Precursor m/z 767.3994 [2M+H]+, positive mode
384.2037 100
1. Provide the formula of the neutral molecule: C20H25N5O3
2. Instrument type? Bruker timsTOF Pro 2
3. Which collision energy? 40 eV
4. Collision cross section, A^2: 290.3
